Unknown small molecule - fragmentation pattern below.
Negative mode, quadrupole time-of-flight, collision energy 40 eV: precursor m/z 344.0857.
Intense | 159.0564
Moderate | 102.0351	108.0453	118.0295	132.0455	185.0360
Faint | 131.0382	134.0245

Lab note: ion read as [M-H]-, so M = 344.0857 + 1.0073 = 345.0930 Da.
Entry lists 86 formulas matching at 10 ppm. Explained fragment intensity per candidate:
C12H11N9O4 -1.2 ppm, 100%
C17H13F2N3O3 +1.4 ppm, 100%
C14H18Cl2FN5 +1.9 ppm, 100%
Candidates C17H13F2N3O3 and C12H11N9O4 share identical fragment coverage; final call C17H13F2N3O3 (+1.4 ppm, RDBE 12).
With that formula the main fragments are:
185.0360 C10H5N2O2-, loss of C7H7F2NO
159.0564 C9H7N2O-, loss of C8H5F2NO2
132.0455 C8H6NO-, loss of C9H6F2N2O2
131.0382 C8H5NO-, loss of C9H7F2N2O2
118.0295 C7H4NO-, loss of C10H8F2N2O2
108.0453 C6H6NO-, loss of C11H6F2N2O2
102.0351 C7H4N-, loss of C10H8F2N2O3
Fragments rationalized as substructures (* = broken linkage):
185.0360 *C(=O)Cc1n[nH]c(=O)c2ccccc12
159.0564 *Cc1n[nH]c(=O)c2ccccc12
132.0455 *CC(=O)Nc1ccccc1*
131.0382 *CC(=O)Nc1ccccc1*
Identity: N-[2-(difluoromethoxy)phenyl]-2-(4-oxo-3,4-dihydrophthalazin-1-yl)acetamide, C17H13F2N3O3, structure O=C(Cc1n[nH]c(=O)c2ccccc12)Nc1ccccc1OC(F)F.
